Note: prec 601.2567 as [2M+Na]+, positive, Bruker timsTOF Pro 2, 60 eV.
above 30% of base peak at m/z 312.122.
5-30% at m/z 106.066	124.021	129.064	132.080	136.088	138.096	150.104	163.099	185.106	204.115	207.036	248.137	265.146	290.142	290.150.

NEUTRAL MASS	289.1339
FORMULA	C14H16FN5O
SMILES	Cc1nc(C2CCCCN2C(=O)c2ccncc2F)n[nH]1
